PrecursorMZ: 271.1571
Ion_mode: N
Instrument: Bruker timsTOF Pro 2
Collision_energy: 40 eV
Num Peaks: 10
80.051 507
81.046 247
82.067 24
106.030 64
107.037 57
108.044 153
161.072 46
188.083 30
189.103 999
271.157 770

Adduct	[M-H]-
Formula	C15H20N4O
Smiles	Cc1c[nH]cc1C(=O)N1CCCCC1c1ccnn1C
